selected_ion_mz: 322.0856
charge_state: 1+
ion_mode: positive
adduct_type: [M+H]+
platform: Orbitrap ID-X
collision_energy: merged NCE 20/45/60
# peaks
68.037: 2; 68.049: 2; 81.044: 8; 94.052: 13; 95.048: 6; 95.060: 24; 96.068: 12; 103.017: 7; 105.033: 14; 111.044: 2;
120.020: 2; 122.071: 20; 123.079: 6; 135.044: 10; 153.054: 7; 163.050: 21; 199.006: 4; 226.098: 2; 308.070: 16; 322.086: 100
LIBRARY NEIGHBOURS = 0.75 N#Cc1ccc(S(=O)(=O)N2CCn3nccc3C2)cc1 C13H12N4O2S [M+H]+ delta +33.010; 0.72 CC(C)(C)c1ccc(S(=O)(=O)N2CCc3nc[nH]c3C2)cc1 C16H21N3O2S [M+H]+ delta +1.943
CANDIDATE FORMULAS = C14H15N3O4S (0.0 ppm), C9H18F2NO7P (-1.8 ppm), C22H11NO2 (-2.0 ppm); 37 CHNOPSFCl formulas within 5 ppm
FORMULA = C14H15N3O4S
FRAGMENTS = 308.070 C13H14N3O4S+; 122.071 C6H8N3+; 105.033 C7H5O+; 95.060 C5H7N2+; 94.052 C5H6N2+
DIAGNOSTIC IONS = 105.033 = benzoyl
GROUPS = ester, methoxy, sulfonamide, benzene ring, pyrazole
SMILES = COC(=O)c1ccc(S(=O)(=O)N2CCn3nccc3C2)cc1
